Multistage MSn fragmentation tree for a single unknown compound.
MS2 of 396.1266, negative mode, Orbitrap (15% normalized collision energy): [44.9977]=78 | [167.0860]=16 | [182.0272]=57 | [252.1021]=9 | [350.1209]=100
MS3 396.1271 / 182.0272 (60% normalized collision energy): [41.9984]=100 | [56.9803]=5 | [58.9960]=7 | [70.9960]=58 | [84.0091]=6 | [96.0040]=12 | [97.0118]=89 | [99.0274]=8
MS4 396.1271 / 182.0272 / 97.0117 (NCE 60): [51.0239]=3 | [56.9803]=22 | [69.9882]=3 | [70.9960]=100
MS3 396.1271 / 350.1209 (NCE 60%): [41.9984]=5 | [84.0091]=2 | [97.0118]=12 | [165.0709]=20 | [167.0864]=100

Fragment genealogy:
C22H22NO4S-, minus C14H14O2 gives C8H8NO2S-, minus C3H3NO2 gives C5H5S-
C22H22NO4S-, minus CH2O2 gives C21H20NO2S-
- Name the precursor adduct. [M+HCOO]-
- Anyone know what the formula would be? C21H21NO2S
- Enter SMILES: Cc1ccsc1C(O)CNC(=O)C(c1ccccc1)c1ccccc1
